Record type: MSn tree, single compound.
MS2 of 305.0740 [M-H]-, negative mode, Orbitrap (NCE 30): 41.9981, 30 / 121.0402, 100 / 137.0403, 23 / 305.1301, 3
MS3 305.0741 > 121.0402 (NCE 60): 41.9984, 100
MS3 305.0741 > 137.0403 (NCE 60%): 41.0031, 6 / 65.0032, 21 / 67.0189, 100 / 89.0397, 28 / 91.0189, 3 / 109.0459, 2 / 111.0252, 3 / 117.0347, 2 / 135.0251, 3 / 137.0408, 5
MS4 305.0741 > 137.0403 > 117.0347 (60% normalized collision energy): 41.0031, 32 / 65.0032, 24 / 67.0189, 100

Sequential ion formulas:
C15H11F2N2O3- -(C9H6F2O2)-> C6H5N2O-
C15H11F2N2O3- -(C7H5FN2O2)-> C8H6FO- -(FH)-> C8H5O-
Q: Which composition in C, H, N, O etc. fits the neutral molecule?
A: C15H12F2N2O3
Q: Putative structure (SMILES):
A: O=C(O)CC(NC(=O)c1ccncc1)c1ccc(F)cc1F
